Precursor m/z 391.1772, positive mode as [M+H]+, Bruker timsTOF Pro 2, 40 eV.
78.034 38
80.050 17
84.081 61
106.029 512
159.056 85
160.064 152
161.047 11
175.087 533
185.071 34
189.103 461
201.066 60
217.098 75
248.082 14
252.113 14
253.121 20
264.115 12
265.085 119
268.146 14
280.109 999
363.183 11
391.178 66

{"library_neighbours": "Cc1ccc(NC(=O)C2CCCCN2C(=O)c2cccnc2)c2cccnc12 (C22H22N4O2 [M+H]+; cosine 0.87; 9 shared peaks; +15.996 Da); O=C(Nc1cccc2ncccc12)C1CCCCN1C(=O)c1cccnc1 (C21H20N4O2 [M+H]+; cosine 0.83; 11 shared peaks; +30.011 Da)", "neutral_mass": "390.1692", "formula": "C22H22N4O3", "fragments": "280.109 C16H14N3O2+; 175.087 C10H11N2O+; 106.029 C6H4NO+", "diagnostic_ions": "84.081 = tetrahydropyridinium (piperidine type)", "smiles": "COc1ccc(NC(=O)C2CCCCN2C(=O)c2cccnc2)c2cccnc12"}
